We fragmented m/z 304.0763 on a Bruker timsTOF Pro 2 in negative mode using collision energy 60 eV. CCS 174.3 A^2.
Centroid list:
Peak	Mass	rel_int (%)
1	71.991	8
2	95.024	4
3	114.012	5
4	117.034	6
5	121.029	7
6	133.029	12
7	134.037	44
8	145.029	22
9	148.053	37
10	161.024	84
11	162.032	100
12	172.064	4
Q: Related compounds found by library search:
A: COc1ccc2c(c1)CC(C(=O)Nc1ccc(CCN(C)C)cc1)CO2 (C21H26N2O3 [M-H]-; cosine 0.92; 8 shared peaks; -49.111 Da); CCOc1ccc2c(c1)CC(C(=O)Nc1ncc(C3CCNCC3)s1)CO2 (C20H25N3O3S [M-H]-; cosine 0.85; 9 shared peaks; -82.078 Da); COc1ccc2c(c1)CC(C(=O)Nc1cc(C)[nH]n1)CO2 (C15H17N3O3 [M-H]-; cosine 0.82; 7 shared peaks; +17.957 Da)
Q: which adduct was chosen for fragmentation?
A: [M-H]-
Q: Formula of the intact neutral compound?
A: C14H15N3O3S
Q: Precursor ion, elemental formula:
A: C14H14N3O3S-
Q: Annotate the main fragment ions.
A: 145.029 C9H5O2-, 133.029 C8H5O2-, 121.029 C7H5O2-, 117.034 C8H5O-, 114.012 C3H4N3S-
Q: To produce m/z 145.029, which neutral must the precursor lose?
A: C5H9N3OS
Q: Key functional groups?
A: amide, methoxy, benzene ring
Q: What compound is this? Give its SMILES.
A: COc1ccc2c(c1)CC(C(=O)Nc1nc(C)ns1)CO2
